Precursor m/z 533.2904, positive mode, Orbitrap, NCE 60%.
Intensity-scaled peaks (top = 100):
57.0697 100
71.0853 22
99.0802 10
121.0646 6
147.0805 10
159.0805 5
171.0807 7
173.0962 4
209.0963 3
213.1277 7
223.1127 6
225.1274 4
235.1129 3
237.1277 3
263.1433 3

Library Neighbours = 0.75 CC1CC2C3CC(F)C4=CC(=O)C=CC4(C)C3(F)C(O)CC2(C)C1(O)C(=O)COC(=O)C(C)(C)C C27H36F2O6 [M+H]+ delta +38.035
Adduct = [M+H]+
Formula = C30H41FO7
Precursor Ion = C30H42FO7+
Fragments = 147.0805 C10H11O+; 71.0853 C5H11+; 57.0697 C4H9+
